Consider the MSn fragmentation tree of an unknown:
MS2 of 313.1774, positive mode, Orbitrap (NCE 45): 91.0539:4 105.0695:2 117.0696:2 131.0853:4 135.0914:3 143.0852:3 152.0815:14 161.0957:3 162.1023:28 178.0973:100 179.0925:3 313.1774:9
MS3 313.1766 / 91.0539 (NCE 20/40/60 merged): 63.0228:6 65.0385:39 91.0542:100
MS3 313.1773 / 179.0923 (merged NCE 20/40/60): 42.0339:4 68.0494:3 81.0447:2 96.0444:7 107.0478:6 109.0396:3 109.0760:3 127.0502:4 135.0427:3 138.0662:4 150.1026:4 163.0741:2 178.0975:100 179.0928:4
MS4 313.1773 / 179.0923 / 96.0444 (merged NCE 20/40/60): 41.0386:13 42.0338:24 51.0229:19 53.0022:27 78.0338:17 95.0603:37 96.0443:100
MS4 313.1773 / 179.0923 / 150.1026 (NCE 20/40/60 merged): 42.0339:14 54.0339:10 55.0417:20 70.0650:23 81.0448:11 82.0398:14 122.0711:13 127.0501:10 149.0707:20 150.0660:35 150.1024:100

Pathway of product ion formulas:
C16H21N6O+, minus C8H10N2 gives C8H11N4O+
Adduct	[M+H]+
Formula	C16H20N6O
Smiles	COc1ccnc(N2CCN(c3cc(C4CC4)ncn3)CC2)n1
